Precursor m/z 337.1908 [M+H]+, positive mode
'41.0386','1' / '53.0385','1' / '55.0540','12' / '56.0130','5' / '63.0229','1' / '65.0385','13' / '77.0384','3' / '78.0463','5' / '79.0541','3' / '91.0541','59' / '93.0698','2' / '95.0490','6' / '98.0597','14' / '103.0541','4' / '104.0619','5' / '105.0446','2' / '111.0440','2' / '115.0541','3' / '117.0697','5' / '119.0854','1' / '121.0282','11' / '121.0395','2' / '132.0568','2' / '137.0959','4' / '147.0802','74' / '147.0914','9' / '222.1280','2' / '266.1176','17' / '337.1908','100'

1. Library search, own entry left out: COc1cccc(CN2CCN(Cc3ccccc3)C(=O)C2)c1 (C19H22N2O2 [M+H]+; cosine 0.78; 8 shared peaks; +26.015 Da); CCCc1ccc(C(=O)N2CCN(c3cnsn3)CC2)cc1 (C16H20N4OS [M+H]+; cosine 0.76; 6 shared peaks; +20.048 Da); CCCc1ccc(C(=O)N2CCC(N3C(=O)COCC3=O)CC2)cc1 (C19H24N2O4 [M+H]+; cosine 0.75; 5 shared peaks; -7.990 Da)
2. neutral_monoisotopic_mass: 336.1838
3. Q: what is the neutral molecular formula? C21H24N2O2
4. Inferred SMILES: CC(C)c1ccc(C(=O)Nc2ccc(C(=O)N3CCCC3)cc2)cc1
5. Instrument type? Orbitrap ID-X, MSn scans merged into one pseudo-MS2
6. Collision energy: NCE 20/40/45/60 merged
